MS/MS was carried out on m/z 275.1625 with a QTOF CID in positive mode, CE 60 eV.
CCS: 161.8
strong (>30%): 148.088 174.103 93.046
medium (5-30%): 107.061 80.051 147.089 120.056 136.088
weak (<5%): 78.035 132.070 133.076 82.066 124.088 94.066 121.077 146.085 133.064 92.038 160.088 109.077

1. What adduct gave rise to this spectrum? [M+H]+
2. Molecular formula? C13H18N6O
3. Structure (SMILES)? n1cc(C)c(C)nc1N1CC(OC)CC1c1ncn[nH]1
